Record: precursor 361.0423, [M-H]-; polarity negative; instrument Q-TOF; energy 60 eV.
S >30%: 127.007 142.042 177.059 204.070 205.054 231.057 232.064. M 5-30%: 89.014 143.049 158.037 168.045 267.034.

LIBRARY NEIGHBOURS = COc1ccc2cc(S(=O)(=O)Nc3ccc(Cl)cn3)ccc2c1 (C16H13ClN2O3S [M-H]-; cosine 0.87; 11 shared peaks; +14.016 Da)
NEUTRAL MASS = 362.0492
CANDIDATE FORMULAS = C17H15ClN2O3S (+1.1 ppm), C13H13F2N2O6P (+4.5 ppm), C11H17ClF2N2O5S (-5.2 ppm), C11H4F6N8 (+9.0 ppm); 156 CHNOPSFCl formulas within 10 ppm
FORMULA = C17H15ClN2O3S
FRAGMENTS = 127.007 C5H4ClN2-; 89.014 C5HN2-
GROUPS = sulfonamide; benzene ring; pyridine; aryl chloride
SMILES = CCOc1ccc2cc(S(=O)(=O)Nc3ccc(Cl)cn3)ccc2c1
